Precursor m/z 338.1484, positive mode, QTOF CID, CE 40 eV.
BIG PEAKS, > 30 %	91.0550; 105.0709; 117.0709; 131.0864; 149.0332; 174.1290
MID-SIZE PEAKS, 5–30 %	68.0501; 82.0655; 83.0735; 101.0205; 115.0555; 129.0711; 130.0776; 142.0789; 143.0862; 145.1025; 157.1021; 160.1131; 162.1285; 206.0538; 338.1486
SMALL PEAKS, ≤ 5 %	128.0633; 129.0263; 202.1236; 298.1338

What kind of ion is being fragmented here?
[M+H]+
Write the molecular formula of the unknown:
C17H18F3N3O
Tentative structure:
O=C(Cn1ccc(C(F)(F)F)n1)N1CCC(Cc2ccccc2)C1
